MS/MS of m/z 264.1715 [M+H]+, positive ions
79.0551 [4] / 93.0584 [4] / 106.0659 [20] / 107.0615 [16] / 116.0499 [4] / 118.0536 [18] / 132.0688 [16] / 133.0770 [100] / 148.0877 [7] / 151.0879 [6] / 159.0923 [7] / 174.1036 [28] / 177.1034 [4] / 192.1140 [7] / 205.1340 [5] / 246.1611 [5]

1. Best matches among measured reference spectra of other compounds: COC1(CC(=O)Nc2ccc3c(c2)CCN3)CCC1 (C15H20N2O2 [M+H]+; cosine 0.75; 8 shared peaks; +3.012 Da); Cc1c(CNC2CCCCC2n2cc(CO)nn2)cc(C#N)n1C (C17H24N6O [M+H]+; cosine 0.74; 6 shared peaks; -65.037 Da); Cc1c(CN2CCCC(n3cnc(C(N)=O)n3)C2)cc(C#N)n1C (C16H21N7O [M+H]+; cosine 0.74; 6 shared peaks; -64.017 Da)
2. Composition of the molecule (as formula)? C14H21N3O2
3. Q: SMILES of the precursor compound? CCOC1CC(N(C)c2ccnc(C(=O)NC)c2)C1
4. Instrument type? Bruker timsTOF Pro 2
5. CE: 40 eV
